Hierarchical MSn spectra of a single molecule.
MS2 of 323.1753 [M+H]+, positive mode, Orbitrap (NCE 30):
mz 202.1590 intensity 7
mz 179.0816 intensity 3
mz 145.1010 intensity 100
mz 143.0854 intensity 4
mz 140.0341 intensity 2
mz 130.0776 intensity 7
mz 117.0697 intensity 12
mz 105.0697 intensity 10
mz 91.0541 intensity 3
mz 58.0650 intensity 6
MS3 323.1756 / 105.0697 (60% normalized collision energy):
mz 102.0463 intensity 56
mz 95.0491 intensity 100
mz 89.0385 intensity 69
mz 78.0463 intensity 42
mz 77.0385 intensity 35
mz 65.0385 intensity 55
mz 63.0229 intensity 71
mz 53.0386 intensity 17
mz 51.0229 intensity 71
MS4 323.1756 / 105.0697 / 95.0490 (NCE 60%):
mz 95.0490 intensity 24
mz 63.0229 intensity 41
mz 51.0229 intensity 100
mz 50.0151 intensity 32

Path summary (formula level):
C20H23N2O2+, minus C12H14N2O2 gives C8H9+
- Chemical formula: C20H22N2O2
- SMILES: Cc1ccccc1C1CC(N(C(=O)c2ncccc2O)C2CC2)C1
